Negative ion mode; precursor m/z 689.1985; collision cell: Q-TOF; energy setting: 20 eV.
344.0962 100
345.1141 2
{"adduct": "[2M-H]-", "formula": "C18H19NO4S", "fragments": "344.0962 C18H18NO4S-"}
